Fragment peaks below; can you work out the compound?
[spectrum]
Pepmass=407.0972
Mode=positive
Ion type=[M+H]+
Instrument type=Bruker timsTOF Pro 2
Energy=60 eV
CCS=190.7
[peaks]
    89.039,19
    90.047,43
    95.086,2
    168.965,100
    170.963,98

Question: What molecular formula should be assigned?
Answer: C19H23BrN2O3
Question: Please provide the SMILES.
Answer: c1cc(CN(C)C(=O)CN2C(=O)CC3(CCCCC3)C2=O)ccc1Br
